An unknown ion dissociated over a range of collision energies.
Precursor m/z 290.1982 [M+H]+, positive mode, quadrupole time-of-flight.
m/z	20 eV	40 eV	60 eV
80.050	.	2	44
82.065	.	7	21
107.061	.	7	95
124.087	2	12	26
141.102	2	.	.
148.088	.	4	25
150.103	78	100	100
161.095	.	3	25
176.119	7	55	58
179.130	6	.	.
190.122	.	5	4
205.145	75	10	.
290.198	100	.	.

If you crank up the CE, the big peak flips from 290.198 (C15H24N5O+) to 150.103 (C8H12N3+).
1. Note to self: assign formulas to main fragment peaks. 205.145 C11H17N4+; 176.119 C10H14N3+; 150.103 C8H12N3+; 148.088 C8H10N3+; 124.087 C6H10N3+; 107.061 C6H7N2+; 82.065 C5H8N+; 80.050 C5H6N+
2. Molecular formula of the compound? C15H23N5O
3. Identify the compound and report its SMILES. C=CCNC(=O)CN1CCN(c2ncc(C)c(C)n2)CC1
